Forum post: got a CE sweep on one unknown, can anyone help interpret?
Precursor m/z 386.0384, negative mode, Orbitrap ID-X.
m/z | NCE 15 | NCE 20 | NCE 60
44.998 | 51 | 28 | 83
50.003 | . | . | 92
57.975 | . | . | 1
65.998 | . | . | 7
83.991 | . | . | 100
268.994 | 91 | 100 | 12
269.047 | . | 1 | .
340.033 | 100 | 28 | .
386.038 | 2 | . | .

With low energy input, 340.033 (C14H12ClFN3O2S-) is the prominent product ion; with high energy input, 83.991 (C3H2NS-) is.
ADDUCT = [M+HCOO]-
FRAGMENTS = 340.033 C14H12ClFN3O2S-; 83.991 C3H2NS-
FORMULA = C14H13ClFN3O2S
SMILES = CCNC(=O)c1nc(C(=O)NCc2ccc(F)c(Cl)c2)cs1
